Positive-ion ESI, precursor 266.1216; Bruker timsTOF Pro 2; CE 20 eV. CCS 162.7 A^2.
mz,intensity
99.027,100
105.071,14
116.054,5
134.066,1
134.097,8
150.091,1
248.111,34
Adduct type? [M+H]+
Determine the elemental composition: C14H19NO2S
MS2 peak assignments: 248.111 C14H18NOS+; 134.097 C9H12N+; 116.054 C5H10NS+; 105.071 C8H9+; 99.027 C5H7S+
SMILES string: Cc1ccc(CC(=O)NCC2(O)CCSC2)cc1
Compound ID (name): N-[(3-hydroxythiolan-3-yl)methyl]-2-(4-methylphenyl)acetamide
